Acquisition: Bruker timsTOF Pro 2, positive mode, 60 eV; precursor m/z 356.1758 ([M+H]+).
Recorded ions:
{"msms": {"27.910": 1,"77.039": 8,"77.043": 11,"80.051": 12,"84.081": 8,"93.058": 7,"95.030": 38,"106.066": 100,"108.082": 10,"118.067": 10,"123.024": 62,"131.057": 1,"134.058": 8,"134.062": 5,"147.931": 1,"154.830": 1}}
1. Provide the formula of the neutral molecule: C20H22FN3O2
2. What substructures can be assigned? amide, benzene ring, pyridine, aryl fluoride
3. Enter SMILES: Cc1cncc(C(=O)N2CCCN(C(=O)Cc3cccc(F)c3)CC2)c1
